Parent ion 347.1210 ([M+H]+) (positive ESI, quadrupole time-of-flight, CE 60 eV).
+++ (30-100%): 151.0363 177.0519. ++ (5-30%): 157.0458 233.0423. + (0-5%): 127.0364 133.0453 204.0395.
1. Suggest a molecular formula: C18H16F2N2O3
2. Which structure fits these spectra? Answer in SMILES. O=C1CCN(C(=O)c2ccc(Oc3ccc(F)cc3F)cc2)CCN1
